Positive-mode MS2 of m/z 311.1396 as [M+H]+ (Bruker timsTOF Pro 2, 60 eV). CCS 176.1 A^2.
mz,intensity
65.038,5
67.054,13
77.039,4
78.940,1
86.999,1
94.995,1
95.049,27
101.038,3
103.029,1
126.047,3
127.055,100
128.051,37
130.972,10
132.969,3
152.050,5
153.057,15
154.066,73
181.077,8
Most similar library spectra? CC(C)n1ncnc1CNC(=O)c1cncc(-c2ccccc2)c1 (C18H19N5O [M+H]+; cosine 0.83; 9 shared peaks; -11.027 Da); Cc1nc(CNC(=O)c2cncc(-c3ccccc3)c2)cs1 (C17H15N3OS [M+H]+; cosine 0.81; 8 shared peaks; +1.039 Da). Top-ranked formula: C18H18N2O3. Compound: (1R,2S)-2-(6-phenylpyridine-2-amido)cyclopentane-1-carboxylic acid. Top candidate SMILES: O=C(NC1CCCC1C(=O)O)c1cccc(-c2ccccc2)n1.
